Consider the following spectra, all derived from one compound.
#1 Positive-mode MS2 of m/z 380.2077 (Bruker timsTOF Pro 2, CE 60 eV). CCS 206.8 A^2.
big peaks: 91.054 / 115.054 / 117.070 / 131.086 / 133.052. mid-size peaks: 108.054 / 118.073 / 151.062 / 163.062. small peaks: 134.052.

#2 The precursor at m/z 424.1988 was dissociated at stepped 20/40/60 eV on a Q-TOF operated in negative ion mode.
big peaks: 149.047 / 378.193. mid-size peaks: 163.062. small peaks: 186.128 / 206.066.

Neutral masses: 379.2004 from 380.2077 as [M+H]+; 379.2006 from 424.1988 as [M+HCOO]-.
{"formula": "C21H25N5O2", "fragments": "from the [M+H]+ precursor, 133.052 C6H5N4+, 131.086 C10H11+, 117.070 C9H9+, 115.054 C9H7+, 91.054 C7H7+", "smiles": "CC1(C)CCc2ccccc2C(NC(=O)Cn2cnc3c(cnn3C)c2=O)C1"}
